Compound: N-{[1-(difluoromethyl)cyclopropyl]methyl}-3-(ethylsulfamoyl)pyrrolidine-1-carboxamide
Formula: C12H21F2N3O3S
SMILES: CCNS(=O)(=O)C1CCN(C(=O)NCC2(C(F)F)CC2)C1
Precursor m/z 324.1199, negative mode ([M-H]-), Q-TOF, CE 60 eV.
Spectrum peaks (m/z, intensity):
63.963 194
64.971 203
88.994 56
91.981 82
93.002 45
107.004 306
108.013 999
177.070 78
CCS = 167.1
